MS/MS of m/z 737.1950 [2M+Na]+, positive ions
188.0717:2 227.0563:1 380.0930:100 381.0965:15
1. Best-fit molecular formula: C19H19NO4S
2. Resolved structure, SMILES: COc1ccc(-c2nc(CS(=O)(=O)c3ccc(C)cc3C)co2)cc1
3. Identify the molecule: 4-[(2,4-dimethylbenzenesulfonyl)methyl]-2-(4-methoxyphenyl)-1,3-oxazole
4. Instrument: Bruker timsTOF Pro 2
5. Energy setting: stepped 20/40/60 eV
6. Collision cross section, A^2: 262.9
